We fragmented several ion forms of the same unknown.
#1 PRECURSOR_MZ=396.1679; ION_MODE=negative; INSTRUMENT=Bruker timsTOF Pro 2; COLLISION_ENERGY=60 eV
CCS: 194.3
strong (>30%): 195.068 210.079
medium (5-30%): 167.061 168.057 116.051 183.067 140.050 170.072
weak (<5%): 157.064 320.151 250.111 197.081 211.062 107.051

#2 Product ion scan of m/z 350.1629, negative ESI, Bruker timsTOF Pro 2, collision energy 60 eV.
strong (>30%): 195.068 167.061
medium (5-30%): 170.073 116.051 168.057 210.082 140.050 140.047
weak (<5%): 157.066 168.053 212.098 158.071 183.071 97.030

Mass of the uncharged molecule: 351.1697 from 396.1679 as [M+HCOO]-, 351.1702 from 350.1629 as [M-H]-.
1. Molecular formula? C19H21N5O2
2. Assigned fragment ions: from the [M+HCOO]- precursor, 210.079 C11H8N5-; 195.068 C11H7N4-
3. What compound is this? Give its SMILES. OC1C2CC(CNc3ccc4nnc(-c5ccccc5)n4n3)C(C2)C1O
